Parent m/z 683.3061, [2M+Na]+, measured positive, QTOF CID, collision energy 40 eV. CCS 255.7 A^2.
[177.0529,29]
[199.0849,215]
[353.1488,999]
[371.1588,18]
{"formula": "C18H22N2O4", "precursor_ion": "C36H44N4NaO8+", "fragments": "199.0849 C10H12N2NaO+", "smiles": "CC(C)Oc1ccc(C#N)cc1NC(=O)CC1(C(=O)O)CCCC1"}
